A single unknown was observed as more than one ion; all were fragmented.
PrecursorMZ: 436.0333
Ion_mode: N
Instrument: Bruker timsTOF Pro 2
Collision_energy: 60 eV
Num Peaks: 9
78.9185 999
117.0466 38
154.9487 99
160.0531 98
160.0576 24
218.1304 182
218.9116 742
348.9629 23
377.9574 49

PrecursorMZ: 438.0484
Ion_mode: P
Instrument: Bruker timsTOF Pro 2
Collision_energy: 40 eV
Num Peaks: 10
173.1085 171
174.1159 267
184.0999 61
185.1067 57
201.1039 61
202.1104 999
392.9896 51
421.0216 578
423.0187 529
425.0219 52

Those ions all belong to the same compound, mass 437.0406 from 436.0333 as [M-H]-; 437.0411 from 438.0484 as [M+H]+.
What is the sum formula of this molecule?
C18H20BrN3O3S
Exercise: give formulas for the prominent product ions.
from the [M+H]+ precursor, 421.0216 C18H18BrN2O3S+, 202.1104 C12H14N2O+, 201.1039 C12H13N2O+, 174.1159 C11H14N2+, 173.1085 C11H13N2+
Structural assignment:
NC(=O)c1cc(N2CCCCC2)ccc1NS(=O)(=O)c1cccc(Br)c1
